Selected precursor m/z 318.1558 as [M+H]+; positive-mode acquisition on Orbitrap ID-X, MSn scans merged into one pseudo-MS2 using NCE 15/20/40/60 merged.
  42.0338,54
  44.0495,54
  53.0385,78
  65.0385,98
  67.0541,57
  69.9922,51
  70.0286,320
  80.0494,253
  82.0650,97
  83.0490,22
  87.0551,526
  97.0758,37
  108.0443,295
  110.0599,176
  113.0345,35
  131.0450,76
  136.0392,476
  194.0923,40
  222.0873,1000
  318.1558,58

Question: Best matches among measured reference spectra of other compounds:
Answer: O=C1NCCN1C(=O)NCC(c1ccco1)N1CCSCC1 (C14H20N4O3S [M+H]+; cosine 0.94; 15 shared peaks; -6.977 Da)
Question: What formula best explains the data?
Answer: C15H19N5O3
Question: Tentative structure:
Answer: Cc1cc(C)n(C(CNC(=O)N2CCNC2=O)c2ccco2)n1
